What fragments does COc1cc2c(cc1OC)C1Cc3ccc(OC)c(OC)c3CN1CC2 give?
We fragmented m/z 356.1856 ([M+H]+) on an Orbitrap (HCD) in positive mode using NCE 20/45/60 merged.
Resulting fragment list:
105.070 3% <C8H9+>
131.073 4% <C9H9N+>
148.076 9% <C9H10NO+>
150.067 9% <C9H10O2+>
159.068 3% <C10H9NO+>
165.091 18% <C10H13O2+>
176.071 16% <C10H10NO2+>
177.078 17% <C10H11NO2+>
190.086 3% <C11H12NO2+>
192.102 100% <C11H14NO2+>
356.186 91% <C21H26NO4+>
